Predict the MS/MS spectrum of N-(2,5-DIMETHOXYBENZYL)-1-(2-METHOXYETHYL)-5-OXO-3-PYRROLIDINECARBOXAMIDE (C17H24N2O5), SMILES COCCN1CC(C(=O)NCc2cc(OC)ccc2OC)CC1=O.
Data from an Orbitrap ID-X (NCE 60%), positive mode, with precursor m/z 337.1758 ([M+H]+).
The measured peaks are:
82.0647:5 91.0539:42 95.0488:11 110.0597:18 121.0645:100 123.0802:16 139.0752:16 151.0751:23
